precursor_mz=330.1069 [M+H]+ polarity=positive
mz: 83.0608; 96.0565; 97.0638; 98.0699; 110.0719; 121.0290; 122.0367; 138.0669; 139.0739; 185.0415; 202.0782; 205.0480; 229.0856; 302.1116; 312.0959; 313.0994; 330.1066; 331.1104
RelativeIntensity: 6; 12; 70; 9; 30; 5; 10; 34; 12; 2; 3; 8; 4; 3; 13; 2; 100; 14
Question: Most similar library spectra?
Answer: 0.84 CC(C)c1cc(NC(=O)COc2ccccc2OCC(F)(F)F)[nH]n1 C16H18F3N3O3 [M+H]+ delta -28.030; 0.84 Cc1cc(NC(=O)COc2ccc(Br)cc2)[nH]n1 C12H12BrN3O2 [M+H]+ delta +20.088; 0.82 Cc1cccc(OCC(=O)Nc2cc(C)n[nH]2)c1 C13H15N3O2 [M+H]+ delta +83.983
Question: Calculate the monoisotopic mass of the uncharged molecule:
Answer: 329.0987
Question: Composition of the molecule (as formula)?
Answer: C14H14F3N3O3
Question: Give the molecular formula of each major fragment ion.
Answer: 312.0959 C14H13F3N3O2+, 205.0480 C9H8F3O2+, 97.0638 C6H9O+
Question: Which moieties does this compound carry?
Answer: amide; benzene ring; pyrazole; trifluoromethyl
Question: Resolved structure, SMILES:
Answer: c1(NC(=O)COc2ccccc2OCC(F)(F)F)cc(C)n[nH]1
Question: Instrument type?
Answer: Bruker timsTOF Pro 2
Question: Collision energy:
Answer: 20/40/60 eV combined
Question: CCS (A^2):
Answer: 169.6
